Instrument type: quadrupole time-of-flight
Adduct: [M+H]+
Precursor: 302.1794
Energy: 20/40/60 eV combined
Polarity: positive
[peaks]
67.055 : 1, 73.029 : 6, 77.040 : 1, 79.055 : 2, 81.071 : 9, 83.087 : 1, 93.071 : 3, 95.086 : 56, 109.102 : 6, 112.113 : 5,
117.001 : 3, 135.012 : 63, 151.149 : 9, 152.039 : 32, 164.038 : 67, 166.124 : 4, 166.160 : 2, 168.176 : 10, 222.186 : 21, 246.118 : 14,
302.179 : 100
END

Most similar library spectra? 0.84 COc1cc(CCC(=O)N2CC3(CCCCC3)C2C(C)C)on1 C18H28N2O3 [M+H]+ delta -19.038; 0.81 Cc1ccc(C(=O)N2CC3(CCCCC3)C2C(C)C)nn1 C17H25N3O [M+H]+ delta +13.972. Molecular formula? C15H27NO3S. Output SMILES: CC(C)C1N(C(=O)CCS(C)(=O)=O)CC12CCCCC2. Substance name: 3-methanesulfonyl-1-[1-(propan-2-yl)-2-azaspiro[3.5]nonan-2-yl]propan-1-one.
